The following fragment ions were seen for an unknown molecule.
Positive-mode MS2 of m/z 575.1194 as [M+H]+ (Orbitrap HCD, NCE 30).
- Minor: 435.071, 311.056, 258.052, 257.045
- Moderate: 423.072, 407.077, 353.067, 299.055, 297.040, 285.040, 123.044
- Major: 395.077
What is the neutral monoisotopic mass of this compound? 574.1111. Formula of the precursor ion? C30H23O12+. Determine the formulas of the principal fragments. 423.072 C22H15O9+, 395.077 C21H15O8+, 299.055 C16H11O6+, 285.040 C15H9O6+, 123.044 C7H7O2+. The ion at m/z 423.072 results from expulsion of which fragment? C8H8O3. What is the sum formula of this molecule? C30H22O12. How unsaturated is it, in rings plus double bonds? 20. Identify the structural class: Phenylpropanoids and polyketides / 2-arylbenzofuran flavonoids. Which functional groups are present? lactone, phenol, alcohol, benzene ring. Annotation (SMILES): O=C1Oc2cc(O)c3c(c2C12c1c(O)cc(O)cc1OC2c1ccc(O)c(O)c1)OC(c1ccc(O)c(O)c1)C(O)C3. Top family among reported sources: Pinaceae.
